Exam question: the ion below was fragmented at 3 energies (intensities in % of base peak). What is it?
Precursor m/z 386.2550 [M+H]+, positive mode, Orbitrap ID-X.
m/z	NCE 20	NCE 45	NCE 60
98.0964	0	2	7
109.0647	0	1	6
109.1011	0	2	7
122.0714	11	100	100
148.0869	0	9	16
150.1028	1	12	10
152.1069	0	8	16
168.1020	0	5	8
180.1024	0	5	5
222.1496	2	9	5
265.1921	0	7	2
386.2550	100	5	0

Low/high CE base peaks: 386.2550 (C21H32N5O2+) / 122.0714 (C6H8N3+).
Fragments: 152.1069 C9H14NO+, 150.1028 C8H12N3+, 148.0869 C8H10N3+, 122.0714 C6H8N3+
Formula: C21H31N5O2
Smiles: O=C1CC2(CCCC2)CC(=O)N1CCCCN1CCN(c2ncccn2)CC1
Name: buspirone
